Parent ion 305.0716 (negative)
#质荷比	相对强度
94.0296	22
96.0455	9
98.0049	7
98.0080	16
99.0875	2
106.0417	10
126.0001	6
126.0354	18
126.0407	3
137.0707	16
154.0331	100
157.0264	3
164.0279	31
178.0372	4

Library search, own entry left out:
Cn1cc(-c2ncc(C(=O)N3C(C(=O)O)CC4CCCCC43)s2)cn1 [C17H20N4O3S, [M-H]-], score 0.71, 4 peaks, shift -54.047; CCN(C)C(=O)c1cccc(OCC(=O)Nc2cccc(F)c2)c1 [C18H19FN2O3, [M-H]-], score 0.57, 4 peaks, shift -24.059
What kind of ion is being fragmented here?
[M-H]-
Which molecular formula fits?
C13H14N4O3S
m/z 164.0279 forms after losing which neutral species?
C6H7NO3
Canonical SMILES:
Cn1cc(-c2ncc(C(=O)N3CCCC3C(=O)O)s2)cn1
Name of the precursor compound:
1-[2-(1-methyl-1H-pyrazol-4-yl)-1,3-thiazole-5-carbonyl]pyrrolidine-2-carboxylic acid
Instrument:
Bruker timsTOF Pro 2
Which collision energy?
60 eV
CCS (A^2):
178.5
